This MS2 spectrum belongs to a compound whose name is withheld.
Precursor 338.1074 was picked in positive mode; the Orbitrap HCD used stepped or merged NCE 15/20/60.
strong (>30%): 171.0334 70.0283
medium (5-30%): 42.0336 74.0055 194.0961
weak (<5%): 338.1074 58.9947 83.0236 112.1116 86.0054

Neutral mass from [M+H]+: 338.1074 - 1.0073 = 337.1001 Da.
Elemental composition C17H15N5OS (+1.2 ppm, RDBE 13), picked from 36 formulas within 5 ppm.
Proposed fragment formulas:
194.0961 C14H12N+, loss of C3H4N4OS
171.0334 C5H7N4OS+, loss of C12H9N
Final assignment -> 1-(9H-carbazol-9-yl)-2-[(1-methyl-1H-tetrazol-5-yl)sulfanyl]propan-1-one, C17H15N5OS, CC(Sc1nnnn1C)C(=O)n1c2ccccc2c2ccccc21
